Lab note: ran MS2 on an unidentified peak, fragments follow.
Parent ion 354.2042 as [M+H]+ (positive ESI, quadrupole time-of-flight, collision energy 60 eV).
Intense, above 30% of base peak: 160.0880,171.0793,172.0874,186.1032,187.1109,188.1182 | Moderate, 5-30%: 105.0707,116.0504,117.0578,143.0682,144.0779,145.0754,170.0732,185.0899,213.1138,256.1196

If [M+H]+ is correct, the neutral compound is 354.2042 - 1.0073 = 353.1969 Da.
Candidate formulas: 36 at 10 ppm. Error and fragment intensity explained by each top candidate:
C18H23N7O +1.5 ppm, 97%
C15H24FN7O2 -1.8 ppm, 90%
C16H28N5O2P -3.2 ppm, 90%
C15H27N7OS -8.1 ppm, 87%
C18H28FN3OS +9.1 ppm, 92%
Selected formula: C18H23N7O (error +1.5 ppm, RDBE 11).
MS2 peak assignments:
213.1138 C12H13N4+, loss of C6H11N3O
188.1182 C11H14N3+, loss of C7H10N4O
186.1032 C11H12N3+, loss of C7H12N4O
172.0874 C10H10N3+, loss of C8H14N4O
170.0732 C10H8N3+, loss of C8H16N4O
160.0880 C9H10N3+, loss of C9H14N4O
Substructure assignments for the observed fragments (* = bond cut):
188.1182 *c1cc(C2CC2)nc2c1c(C)nn2C
186.1032 *c1cc(C2CC2)nc2c1c(C)nn2C
Best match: N-(1-tert-butyl-1H-1,2,4-triazol-5-yl)-6-cyclopropyl-1,3-dimethyl-1H-pyrazolo[3,4-b]pyridine-4-carboxamide (C18H23N7O), SMILES Cc1nn(C)c2nc(C3CC3)cc(C(=O)Nc3ncnn3C(C)(C)C)c12
